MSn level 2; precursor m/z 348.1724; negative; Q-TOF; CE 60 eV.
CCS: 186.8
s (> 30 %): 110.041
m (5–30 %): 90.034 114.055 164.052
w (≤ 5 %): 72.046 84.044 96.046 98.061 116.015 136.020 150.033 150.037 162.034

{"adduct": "[M-H]-", "precursor_ion": "C18H23FN3O3-", "formula": "C18H24FN3O3", "name": "N-(3-fluorophenyl)-3-[4-(oxolane-2-carbonyl)piperazin-1-yl]propanamide", "smiles": "O=C(CCN1CCN(C(=O)C2CCCO2)CC1)Nc1cccc(F)c1"}
